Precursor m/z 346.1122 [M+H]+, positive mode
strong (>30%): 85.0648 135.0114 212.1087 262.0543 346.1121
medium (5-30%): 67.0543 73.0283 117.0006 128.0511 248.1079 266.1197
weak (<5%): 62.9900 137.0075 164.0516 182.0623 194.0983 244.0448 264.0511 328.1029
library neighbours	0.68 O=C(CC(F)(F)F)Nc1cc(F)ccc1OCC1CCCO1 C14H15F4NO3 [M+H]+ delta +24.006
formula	C15H20FNO5S
fragments	212.1087 C11H15FNO2+; 135.0114 C4H7O3S+; 85.0648 C5H9O+
smiles	CS(=O)(=O)CCC(=O)Nc1cc(F)ccc1OCC1CCCO1
name	N-{5-fluoro-2-[(oxolan-2-yl)methoxy]phenyl}-3-methanesulfonylpropanamide
instrument	Bruker timsTOF Pro 2
collision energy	20 eV
ccs	176.5
